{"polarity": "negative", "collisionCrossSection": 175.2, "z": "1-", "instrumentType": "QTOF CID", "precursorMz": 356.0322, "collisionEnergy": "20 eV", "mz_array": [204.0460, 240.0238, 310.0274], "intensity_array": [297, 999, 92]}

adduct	[M+HCOO]-
neutral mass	311.0336
formula	C12H10ClF4NO2
smiles	O=C(c1ccc(F)cc1Cl)N1CCC(O)(C(F)(F)F)C1
